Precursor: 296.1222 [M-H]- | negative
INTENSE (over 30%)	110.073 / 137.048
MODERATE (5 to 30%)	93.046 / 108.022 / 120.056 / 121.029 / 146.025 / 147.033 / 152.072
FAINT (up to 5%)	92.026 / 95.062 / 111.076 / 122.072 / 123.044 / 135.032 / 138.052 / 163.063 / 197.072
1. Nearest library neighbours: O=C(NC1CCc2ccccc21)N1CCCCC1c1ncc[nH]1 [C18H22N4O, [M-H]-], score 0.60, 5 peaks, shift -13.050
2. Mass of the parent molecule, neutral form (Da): 297.1289
3. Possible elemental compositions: C7H17F2N9S (-0.3 ppm), C16H21ClFNO (-0.3 ppm), C14H17F2N3O2 (+2.0 ppm), C11H24ClN3O2S (+5.7 ppm), C17H16FN3O (+5.8 ppm); 23 CHNOPSFCl formulas within 10 ppm
4. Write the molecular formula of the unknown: C14H17F2N3O2
5. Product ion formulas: 152.072 C8H10NO2-; 121.029 C7H5O2-; 110.073 C5H8N3-; 93.046 C5H5N2-
6. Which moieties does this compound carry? methoxy; secondary amine; benzene ring; imidazole
7. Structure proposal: c1(CNC(C)c2ncc[nH]2)cc(OC)ccc1OC(F)F
8. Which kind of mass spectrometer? Bruker timsTOF Pro 2
9. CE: 40 eV
10. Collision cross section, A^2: 160.9
